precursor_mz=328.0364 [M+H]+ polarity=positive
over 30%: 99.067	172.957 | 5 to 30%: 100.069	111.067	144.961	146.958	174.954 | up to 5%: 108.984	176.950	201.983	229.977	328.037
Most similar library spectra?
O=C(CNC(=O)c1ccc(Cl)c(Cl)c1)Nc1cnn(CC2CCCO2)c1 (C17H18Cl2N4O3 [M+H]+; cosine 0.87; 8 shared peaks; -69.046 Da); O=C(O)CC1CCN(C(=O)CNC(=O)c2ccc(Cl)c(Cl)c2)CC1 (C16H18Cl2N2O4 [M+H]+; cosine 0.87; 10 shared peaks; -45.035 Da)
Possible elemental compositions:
C12H11Cl2N5O2 (+0.4 ppm), C8H16Cl2FNO7 (+1.0 ppm), C7H16ClFNO8P (+1.6 ppm), C8H9ClF3N7S (+3.2 ppm), C10H15ClFN3O2S2 (+4.0 ppm); 89 CHNOPSFCl formulas within 10 ppm
Which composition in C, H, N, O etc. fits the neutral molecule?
C12H11Cl2N5O2
Determine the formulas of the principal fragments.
172.957 C7H3Cl2O+, 144.961 C6H3Cl2+, 111.067 C4H7N4+, 108.984 C6H2Cl+, 99.067 C3H7N4+
Substructures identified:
amide; benzene ring; aryl chloride
Proposed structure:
Cc1nc(NC(=O)CNC(=O)c2ccc(Cl)cc2Cl)n[nH]1
MS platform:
Bruker timsTOF Pro 2
CE:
20/40/60 eV combined
CCS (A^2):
175.4
